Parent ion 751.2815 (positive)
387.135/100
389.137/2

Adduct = [2M+Na]+
Neutral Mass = 364.1457
Formula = C18H24N2O4S
Instrument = Bruker timsTOF Pro 2
Collision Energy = 40 eV
Ccs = 257.5
